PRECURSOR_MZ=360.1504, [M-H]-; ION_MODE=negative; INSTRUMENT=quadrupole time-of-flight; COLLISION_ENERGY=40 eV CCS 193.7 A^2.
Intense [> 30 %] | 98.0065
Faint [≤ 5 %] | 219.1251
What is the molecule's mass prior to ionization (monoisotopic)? 361.1572. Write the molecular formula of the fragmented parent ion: C17H22N5O2S-. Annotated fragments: 98.0065 C4H4NS-. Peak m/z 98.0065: C4H4NS-. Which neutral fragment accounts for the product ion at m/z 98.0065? C13H18N4O2. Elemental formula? C17H23N5O2S. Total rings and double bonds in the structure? 9. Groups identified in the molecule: amide, methoxy, pyrrolidine, thiazole, pyrimidine. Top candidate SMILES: COCc1nc(C)cc(N2CCC(NC(C)=O)(c3nc(C)cs3)C2)n1.
